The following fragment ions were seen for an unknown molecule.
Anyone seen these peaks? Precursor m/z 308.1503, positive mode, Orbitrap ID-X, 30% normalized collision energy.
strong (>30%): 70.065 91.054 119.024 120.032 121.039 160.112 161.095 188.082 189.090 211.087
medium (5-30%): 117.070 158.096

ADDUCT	[M+H]+
FORMULA	C17H17N5O
SMILES	O=C(c1ccc2nnnn2c1)N1CCCC1Cc1ccccc1
